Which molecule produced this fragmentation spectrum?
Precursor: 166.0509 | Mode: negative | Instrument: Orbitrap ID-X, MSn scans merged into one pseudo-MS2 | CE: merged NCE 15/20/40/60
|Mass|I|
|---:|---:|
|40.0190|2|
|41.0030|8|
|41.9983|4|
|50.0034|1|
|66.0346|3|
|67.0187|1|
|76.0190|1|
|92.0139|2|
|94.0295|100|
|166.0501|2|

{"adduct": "[M-H]-", "formula": "C8H9NO3", "groups": "carboxylic acid; pyridine", "smiles": "O=C(O)CCn1ccccc1=O"}
